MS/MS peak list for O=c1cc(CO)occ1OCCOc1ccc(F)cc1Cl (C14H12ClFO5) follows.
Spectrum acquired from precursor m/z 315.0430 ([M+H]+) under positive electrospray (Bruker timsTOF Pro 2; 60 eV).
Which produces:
strong (>30%): 143.034 [C6H7O4+] 109.046 [C7H6F+] 97.029 116.991 [C5H3ClF+] 83.030 [C5H4F+]
medium (5-30%): 128.991 [C6H3ClF+] 113.024 [C5H5O3+] 108.984 [C6H2Cl+]
CCS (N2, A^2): 166.9
